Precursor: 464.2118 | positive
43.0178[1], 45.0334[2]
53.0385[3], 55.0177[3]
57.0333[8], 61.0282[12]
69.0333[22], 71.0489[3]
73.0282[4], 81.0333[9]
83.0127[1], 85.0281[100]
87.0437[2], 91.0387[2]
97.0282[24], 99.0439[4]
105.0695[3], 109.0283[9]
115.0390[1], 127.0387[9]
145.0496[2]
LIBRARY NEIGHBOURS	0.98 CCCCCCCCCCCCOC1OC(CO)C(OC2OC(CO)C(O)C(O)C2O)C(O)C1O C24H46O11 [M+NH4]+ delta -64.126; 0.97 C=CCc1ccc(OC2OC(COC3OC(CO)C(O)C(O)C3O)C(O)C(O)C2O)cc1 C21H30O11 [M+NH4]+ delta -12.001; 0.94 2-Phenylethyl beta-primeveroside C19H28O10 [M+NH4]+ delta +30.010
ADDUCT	[M+NH4]+
NEUTRAL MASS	446.1788
FORMULA	C20H30O11
PRECURSOR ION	C20H34NO11+
FRAGMENTS	127.0387 C6H7O3+; 97.0282 C5H5O2+; 85.0281 C4H5O2+; 69.0333 C4H5O+; 61.0282 C2H5O2+
NAME	Phenethyl sophoroside
SMILES	OCC1OC(OC2C(OCCc3ccccc3)OC(CO)C(O)C2O)C(O)C(O)C1O
INSTRUMENT	Orbitrap ID-X
COLLISION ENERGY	60% (normalized)
